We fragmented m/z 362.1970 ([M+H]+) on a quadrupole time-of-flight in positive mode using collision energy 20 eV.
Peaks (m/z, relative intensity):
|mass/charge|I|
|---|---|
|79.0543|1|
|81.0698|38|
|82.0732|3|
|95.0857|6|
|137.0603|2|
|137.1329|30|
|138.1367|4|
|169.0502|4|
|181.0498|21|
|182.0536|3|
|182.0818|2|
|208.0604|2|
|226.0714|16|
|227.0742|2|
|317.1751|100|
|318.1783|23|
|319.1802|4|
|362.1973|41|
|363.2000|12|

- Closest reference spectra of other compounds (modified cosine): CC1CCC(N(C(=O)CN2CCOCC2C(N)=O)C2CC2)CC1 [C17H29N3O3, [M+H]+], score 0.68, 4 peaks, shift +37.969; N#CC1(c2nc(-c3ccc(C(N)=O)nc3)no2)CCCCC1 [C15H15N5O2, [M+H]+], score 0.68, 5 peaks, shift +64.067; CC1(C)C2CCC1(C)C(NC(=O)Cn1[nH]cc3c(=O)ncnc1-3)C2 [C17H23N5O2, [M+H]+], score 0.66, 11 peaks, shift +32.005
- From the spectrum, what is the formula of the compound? C20H27NO5
- Which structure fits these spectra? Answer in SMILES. COc1cc(C(=O)OC2CC3CC(C2C)C3(C)C)ccc1OCC(N)=O
- Compound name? 2,6,6-trimethylbicyclo[3.1.1]heptan-3-yl 4-(carbamoylmethoxy)-3-methoxybenzoate
